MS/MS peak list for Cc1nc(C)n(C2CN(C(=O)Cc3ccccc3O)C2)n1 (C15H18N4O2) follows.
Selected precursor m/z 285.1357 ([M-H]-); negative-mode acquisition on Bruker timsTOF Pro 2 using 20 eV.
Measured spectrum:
```text
[96.0568, 29]
[129.0549, 2]
[133.0298, 100]
[162.0558, 16]
[188.0724, 4]
[285.1370, 50]
```
CCS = 180.3
